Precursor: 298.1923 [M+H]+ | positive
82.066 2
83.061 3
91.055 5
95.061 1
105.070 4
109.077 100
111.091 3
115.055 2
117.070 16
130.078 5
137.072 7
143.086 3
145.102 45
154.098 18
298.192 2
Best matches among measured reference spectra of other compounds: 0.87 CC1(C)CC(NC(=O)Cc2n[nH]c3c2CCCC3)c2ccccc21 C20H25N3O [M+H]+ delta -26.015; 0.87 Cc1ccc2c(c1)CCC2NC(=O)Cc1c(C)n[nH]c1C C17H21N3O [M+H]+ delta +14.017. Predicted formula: C18H23N3O. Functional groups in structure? amide; benzene ring; pyrazole. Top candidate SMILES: N(C(=O)C(C)c1ccnn1C)C1c2ccccc2CCC1C. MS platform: Bruker timsTOF Pro 2. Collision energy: 40 eV. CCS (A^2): 179.0.
